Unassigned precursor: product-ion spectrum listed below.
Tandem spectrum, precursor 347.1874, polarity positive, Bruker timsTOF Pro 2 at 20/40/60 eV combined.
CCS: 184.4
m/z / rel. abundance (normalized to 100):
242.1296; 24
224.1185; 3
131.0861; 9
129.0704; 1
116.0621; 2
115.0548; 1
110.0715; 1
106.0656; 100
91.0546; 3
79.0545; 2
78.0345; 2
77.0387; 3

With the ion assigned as [M+H]+, the free molecule has mass 347.1874 - 1.0073 = 346.1801.
Of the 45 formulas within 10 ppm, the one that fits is C21H22N4O (+2.2 ppm, RDBE 13).
Formulas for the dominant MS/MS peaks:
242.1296 C14H16N3O+, loss of C7H7N
131.0861 C10H11+, loss of C11H12N4O
106.0656 C7H8N+, loss of C14H15N3O
91.0546 C7H7+, loss of C14H16N4O
77.0387 C6H5+, loss of C15H18N4O; phenyl
Note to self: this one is Cc1cccc(C2(C(=O)Nc3ccn(CCc4ccncc4)n3)CC2)c1, C21H22N4O.
